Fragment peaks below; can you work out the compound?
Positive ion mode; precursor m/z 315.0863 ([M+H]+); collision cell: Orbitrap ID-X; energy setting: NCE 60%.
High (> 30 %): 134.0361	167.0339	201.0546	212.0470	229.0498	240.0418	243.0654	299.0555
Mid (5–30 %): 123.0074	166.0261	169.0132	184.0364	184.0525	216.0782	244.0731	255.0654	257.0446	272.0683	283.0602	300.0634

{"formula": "C17H14O6", "smiles": "COc1ccc(-c2coc3cc(O)c(OC)cc3c2=O)cc1O", "name": "Odoratin", "reported_from": "Dipteryx odorata, Astragalus mongholicus, among others"}
